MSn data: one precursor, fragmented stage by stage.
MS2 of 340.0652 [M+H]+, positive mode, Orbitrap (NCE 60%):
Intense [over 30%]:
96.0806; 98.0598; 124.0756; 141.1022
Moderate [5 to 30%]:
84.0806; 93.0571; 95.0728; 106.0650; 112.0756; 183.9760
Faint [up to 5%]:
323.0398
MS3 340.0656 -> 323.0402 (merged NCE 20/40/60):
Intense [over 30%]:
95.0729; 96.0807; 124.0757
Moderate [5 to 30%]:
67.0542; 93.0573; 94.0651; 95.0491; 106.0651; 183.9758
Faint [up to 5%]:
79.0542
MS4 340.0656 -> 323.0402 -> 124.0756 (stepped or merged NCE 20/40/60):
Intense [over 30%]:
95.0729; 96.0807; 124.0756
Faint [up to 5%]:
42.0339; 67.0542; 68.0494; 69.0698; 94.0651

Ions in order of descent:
C14H19BrN3O2+ -(H3N)-> C14H16BrN2O2+ -(C7H6BrNO)-> C7H10NO+
1. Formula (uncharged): C14H18BrN3O2
2. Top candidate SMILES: NC(=O)C1CCN(CC(=O)Nc2ccc(Br)cc2)CC1
